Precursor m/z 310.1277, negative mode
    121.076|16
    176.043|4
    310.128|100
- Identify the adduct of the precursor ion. [M-H]-
- Monoisotopic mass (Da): 311.1358
- Molecular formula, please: C14H16F3N5
- Precursor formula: C14H15F3N5-
- Proposed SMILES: Cc1cc(C(F)(F)F)nc(N2CCC(c3ncc[nH]3)CC2)n1
- Instrument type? Orbitrap ID-X
- Which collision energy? NCE 20%
